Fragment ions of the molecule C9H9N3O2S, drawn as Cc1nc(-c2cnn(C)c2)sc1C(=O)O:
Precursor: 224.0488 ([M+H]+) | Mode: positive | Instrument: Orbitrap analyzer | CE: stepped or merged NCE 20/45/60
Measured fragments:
|mz|INTENSITY|Annotation|
|---:|---:|---:|
|224.0488|999|C9H10N3O2S+|
|156.0112|111||
|183.0223|104||
|112.0214|95||
|139.0323|50||
|168.0114|49||
|44.9792|48||
|42.0338|39||
|73.0104|37||
|70.9948|36||
|72.0026|34||
|124.0214|33||
